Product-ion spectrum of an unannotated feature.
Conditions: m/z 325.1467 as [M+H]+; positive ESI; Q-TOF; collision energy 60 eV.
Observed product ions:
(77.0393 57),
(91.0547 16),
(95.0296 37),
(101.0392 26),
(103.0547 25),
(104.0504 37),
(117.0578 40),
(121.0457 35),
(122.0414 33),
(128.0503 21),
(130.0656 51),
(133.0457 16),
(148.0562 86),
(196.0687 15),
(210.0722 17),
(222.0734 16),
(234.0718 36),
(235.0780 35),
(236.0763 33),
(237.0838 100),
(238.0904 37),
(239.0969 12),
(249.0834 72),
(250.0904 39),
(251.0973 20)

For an [M+H]+ ion, the uncharged species has mass 325.1467 - 1.0073 = 324.1394 Da.
Mass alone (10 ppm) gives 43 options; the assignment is C18H17FN4O, error +2.4 ppm, RDBE 12.
Consistent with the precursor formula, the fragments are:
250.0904 C16H11FN2+, loss of C2H7N2O
249.0834 C16H10FN2+, loss of C2H8N2O
237.0838 C15H10FN2+, loss of C3H8N2O
236.0763 C15H9FN2+, loss of C3H9N2O
235.0780 C16H10FN+, loss of C2H8N3O
234.0718 C16H9FN+, loss of C2H9N3O
95.0296 C6H4F+, loss of C12H14N4O
Putative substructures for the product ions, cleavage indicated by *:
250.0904 *Cc1cn(-c2ccccc2)nc1-c1ccc(F)cc1
249.0834 *Cc1cn(-c2ccccc2)nc1-c1ccc(F)cc1
237.0838 *c1cn(-c2ccccc2)nc1-c1ccc(F)cc1
236.0763 *c1cn(-c2ccccc2)nc1-c1ccc(F)cc1
The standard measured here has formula C18H17FN4O and structure CNC(=O)NCc1cn(-c2ccccc2)nc1-c1ccc(F)cc1.
